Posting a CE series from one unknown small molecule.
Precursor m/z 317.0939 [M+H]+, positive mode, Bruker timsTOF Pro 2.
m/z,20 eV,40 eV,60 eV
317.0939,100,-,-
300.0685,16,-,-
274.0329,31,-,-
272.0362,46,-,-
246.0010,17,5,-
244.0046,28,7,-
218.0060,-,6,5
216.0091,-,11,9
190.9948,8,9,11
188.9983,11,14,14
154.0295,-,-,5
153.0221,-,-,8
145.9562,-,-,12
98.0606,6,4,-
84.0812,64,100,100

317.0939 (C13H19Cl2N4O+) rules the low-energy spectrum, and 84.0812 (C5H10N+) rules the high-energy one.
Fragments	300.0685 C13H16Cl2N3O+; 272.0362 C11H12Cl2N3O+; 244.0046 C9H8Cl2N3O+; 216.0091 C8H8Cl2N3+; 188.9983 C7H7Cl2N2+; 145.9562 C5H2Cl2N+; 84.0812 C5H10N+
Formula	C13H18Cl2N4O
Smiles	C1CN(CC)C1C(=O)NCCNc1ncc(Cl)cc1Cl
